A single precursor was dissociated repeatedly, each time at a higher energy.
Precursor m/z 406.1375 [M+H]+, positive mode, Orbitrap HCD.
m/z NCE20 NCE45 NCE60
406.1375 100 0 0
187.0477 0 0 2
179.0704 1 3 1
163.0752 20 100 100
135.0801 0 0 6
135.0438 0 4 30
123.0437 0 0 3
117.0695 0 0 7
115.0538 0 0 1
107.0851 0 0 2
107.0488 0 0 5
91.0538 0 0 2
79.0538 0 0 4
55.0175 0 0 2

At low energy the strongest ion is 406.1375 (C20H19F3N3O3+), but at high energy 163.0752 (C10H11O2+) outgrows it.
Question: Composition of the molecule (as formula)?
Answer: C20H18F3N3O3
Question: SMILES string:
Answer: O=C(Cn1c(C(F)(F)F)nc2ccccc21)NCc1ccc2c(c1)OCCCO2
Question: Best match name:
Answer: N-[(3,4-DIHYDRO-2H-1,5-BENZODIOXEPIN-7-YL)METHYL]-2-[2-(TRIFLUOROMETHYL)-1H-1,3-BENZODIAZOL-1-YL]ACETAMIDE
